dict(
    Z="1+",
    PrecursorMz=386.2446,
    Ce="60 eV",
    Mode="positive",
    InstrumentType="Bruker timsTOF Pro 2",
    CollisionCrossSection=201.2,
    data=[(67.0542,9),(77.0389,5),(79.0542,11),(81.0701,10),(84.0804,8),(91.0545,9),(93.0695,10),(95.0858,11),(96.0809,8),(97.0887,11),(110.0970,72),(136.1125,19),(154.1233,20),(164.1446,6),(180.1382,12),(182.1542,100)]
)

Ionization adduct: [M+H]+. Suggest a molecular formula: C22H31N3O3. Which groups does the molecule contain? amide, tertiary amine, benzene ring, piperidine. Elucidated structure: C(C1CCOC1)C1CCCN(CC(=O)Nc2cccc(C(=O)NC3CC3)c2)C1. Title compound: N-cyclopropyl-3-(2-{3-[(oxolan-3-yl)methyl]piperidin-1-yl}acetamido)benzamide.
